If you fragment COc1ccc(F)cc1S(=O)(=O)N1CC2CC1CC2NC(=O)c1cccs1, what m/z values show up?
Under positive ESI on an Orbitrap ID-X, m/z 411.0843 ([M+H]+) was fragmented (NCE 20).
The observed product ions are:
79.054 0.03 [C6H7+], 110.990 0.25 [C5H3OS+], 128.016 0.11 [C5H6NOS+], 138.037 0.02 [C7H8NS+], 154.032 0.02 [C7H8NOS+], 218.028 0.18 [C8H9FNO3S+], 258.060 0.06 [C11H13FNO3S+], 411.084 1.00 [C18H20FN2O4S2+]
